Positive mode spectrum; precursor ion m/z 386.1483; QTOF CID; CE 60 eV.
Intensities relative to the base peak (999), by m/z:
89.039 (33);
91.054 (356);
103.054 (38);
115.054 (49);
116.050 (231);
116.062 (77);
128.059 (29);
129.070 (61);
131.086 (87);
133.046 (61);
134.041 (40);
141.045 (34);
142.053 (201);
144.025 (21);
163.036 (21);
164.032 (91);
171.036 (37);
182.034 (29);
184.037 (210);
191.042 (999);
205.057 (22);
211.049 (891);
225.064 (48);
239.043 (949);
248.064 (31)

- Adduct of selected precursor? [M+H]+
- Enter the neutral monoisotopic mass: 385.1402
- Fragmentation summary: 239.043 C11H6F3N2O+; 211.049 C10H6F3N2+; 91.054 C7H7+
- Assignment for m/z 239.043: C11H6F3N2O+
- So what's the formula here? C21H18F3N3O
- What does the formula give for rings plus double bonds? 13
- Detected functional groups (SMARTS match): amide; benzene ring; pyrrolidine; pyrazole; trifluoromethyl
- Proposed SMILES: O=C(c1ccc(-n2ccc(C(F)(F)F)n2)cc1)N1CCC(c2ccccc2)C1
